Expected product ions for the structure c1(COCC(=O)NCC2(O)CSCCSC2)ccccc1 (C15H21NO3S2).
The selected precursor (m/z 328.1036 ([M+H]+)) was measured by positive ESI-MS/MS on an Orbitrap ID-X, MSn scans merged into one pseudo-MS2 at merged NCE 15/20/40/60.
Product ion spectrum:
Peak m/z|int [%]|ion
44.9793|6|CHS+
61.0105|6|C2H5S+
65.0385|9|
70.0649|10|C4H8N+
70.9949|3|C3H3S+
84.0026|5|C4H4S+
85.0104|6|C4H5S+
91.0540|100|C7H7+
99.0260|7|C5H7S+
104.9825|5|C3H5S2+
111.0260|2|C6H7S+
116.9825|7|C4H5S2+
128.0703|15|C6H10NO2+
141.0695|2|
145.0137|39|C6H9S2+
151.0573|8|
220.0459|2|C8H14NO2S2+
235.0610|2|
310.0930|49|C15H20NO2S2+
